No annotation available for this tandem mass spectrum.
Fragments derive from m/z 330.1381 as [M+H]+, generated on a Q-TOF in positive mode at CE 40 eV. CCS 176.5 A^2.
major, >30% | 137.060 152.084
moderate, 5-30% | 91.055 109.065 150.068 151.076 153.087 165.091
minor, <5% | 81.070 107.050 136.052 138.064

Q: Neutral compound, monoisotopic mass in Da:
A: 329.1297
Q: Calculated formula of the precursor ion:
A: C15H24NO5S+
Q: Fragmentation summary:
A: 152.084 C9H12O2+, 151.076 C9H11O2+, 150.068 C9H10O2+, 137.060 C8H9O2+, 109.065 C7H9O+, 107.050 C7H7O+, 91.055 C7H7+
Q: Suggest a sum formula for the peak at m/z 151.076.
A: C9H11O2+
Q: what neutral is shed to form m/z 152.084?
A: C6H12NO3S
Q: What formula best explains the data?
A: C15H23NO5S
Q: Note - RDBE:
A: 5
Q: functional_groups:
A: amide, sulfone, methoxy, benzene ring
Q: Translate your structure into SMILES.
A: COc1cc(C)c(S(=O)(=O)CC(=O)N(C)C(C)C)cc1OC
